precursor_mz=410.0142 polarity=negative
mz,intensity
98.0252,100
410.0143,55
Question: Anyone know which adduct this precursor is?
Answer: [M-H]-
Question: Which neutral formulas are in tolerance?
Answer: C17H15Cl2N3O3S (+0.9 ppm), C14H6N9O5P (-3.6 ppm), C16HF4N9O (-6.2 ppm); 242 CHNOPSFCl formulas within 10 ppm
Question: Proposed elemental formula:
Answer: C17H15Cl2N3O3S
Question: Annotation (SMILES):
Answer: O=C(CCCN1C(=O)CCC1=O)Nc1nc(-c2cc(Cl)ccc2Cl)cs1
Question: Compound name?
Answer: N-[4-(2,5-dichlorophenyl)-1,3-thiazol-2-yl]-4-(2,5-dioxopyrrolidin-1-yl)butanamide
Question: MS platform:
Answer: Bruker timsTOF Pro 2
Question: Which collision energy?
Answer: 20/40/60 eV combined
Question: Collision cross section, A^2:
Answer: 188.7
